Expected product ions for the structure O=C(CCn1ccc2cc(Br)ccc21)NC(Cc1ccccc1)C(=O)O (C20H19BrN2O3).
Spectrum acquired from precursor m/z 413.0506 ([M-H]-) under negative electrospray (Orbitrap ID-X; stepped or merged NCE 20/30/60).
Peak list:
193.9597:100[C8H5BrN-] 218.0805:98[C12H12NO3-] 78.9182:61[Br-] 174.0910:14[C11H12NO-] 164.0704:10[C9H10NO2-] 91.0546:7[C7H7-] 147.0442:6[C9H7O2-] 70.0291:5[C3H4NO-] 82.0291:4[C4H4NO-] 413.0484:3[C20H18BrN2O3-] 118.0655:3[C8H8N-]
